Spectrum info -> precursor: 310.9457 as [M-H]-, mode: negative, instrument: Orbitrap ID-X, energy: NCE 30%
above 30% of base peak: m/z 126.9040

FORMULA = C8H10ClIN2O
RDBE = 4
SMILES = CC(CO)Nc1cc(I)c(Cl)cn1
